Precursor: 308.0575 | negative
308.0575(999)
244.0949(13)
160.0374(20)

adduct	[M-H]-
neutral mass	309.0646
candidate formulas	C14H12FNO6 (-0.3 ppm), C12H14F3NO3S (+0.4 ppm), C7H18ClFN3O5P (-2.9 ppm), C11H13F2NO7 (-4.0 ppm); 30 CHNOPSFCl formulas within 5 ppm
formula	C12H14F3NO3S
smiles	C(NS(=O)(=O)c1cccc(C(F)(F)F)c1)C1CCCO1
instrument	Orbitrap ID-X
collision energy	NCE 20
